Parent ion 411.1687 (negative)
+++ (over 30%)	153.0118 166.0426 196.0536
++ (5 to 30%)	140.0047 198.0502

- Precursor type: [M+HCOO]-
- Which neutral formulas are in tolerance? C19H27ClN2O3 (-1.4 ppm), C10H20F6N8 (-2.8 ppm), C15H28F2N4S2 (-5.0 ppm), C10H26N10OS2 (-7.5 ppm), C20H25ClF2N2 (+8.4 ppm); 60 CHNOPSFCl formulas within 10 ppm
- What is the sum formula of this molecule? C19H27ClN2O3
- Which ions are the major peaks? 196.0536 C10H11ClNO-, 166.0426 C9H9ClN-, 153.0118 C8H6ClO-
- In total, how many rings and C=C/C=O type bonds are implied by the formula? 7
- Present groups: urea, benzene ring, morpholine, aryl chloride
- Suggested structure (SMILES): c1(C2CN(C(=O)NCC3CCOC(C)(C)C3)CCO2)cccc(Cl)c1
- Which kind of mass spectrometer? Bruker timsTOF Pro 2
- Energy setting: 40 eV
- Collision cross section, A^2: 203.2
